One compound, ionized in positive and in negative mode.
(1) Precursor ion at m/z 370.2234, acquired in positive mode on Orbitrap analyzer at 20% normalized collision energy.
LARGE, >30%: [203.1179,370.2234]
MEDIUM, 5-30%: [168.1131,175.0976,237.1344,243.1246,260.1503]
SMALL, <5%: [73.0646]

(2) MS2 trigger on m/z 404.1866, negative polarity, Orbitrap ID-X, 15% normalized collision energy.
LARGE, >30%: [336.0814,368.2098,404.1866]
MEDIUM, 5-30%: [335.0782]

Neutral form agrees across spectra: 369.2161 from 370.2234 as [M+H]+; 369.2172 from 404.1866 as [M+Cl]-.
Formula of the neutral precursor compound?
C20H27N5O2
Fragment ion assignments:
from the [M+H]+ precursor, 260.1503 C13H18N5O+; 243.1246 C13H15N4O+; 175.0976 C9H11N4+; 73.0646 C4H9O+
In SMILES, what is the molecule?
CC(CC(=O)NCc1cccnc1-n1ccnc1)NC(=O)C1CCCCC1
